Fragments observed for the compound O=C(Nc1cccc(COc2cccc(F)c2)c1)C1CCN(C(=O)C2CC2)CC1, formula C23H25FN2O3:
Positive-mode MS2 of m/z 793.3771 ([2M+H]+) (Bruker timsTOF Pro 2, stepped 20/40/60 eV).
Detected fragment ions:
- Major (>30%): 397.1923
- Moderate (5-30%): 112.0760 152.1067 180.1015 217.1331 285.1595 329.1644
- Minor (<5%): 84.0809
Ion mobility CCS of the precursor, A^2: 268.0
